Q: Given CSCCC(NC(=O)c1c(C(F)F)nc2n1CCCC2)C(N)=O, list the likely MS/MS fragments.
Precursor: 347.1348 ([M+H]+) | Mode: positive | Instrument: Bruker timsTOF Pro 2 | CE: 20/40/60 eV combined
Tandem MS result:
171.075	5
172.081	15
174.067	20
186.103	14
187.097	7
194.073	11	C9H9FN3O+
199.068	11	C9H9F2N2O+
214.098	8
234.104	7	C12H13FN3O+
240.094	4	C11H12F2N3O+
254.110	100	C12H14F2N3O+
302.114	47	C13H18F2N3OS+
347.135	73	C14H21F2N4O2S+
